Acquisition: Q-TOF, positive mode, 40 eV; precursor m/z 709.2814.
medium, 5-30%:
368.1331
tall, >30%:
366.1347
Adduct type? [2M+Na]+
Neutral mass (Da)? 343.1453
Formula: C16H25NO5S
Note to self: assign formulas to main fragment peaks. 366.1347 C16H25NNaO5S+
